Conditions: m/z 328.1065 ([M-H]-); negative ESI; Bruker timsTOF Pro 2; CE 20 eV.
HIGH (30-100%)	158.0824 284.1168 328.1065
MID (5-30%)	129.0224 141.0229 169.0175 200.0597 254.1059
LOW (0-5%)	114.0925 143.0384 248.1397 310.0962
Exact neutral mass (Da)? 329.1142. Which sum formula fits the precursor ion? C14H19ClN3O4-. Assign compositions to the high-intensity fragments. 310.0962 C14H17ClN3O3-, 284.1168 C13H19ClN3O2-, 254.1059 C12H17ClN3O-, 200.0597 C8H11ClN3O-, 169.0175 C7H6ClN2O-, 158.0824 C7H12NO3-, 141.0229 C6H6ClN2-, 129.0224 C5H6ClN2-. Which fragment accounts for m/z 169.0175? C7H6ClN2O-. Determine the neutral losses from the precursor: H2O (water) to 310.0962, CO2 (carbon dioxide) to 284.1168. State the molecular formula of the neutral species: C14H20ClN3O4. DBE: 6. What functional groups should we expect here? carboxylic acid, amide, pyrazole, aryl chloride. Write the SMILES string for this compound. Cc1nn(CC(=O)N(CC(=O)O)C2CCOCC2)c(C)c1Cl.
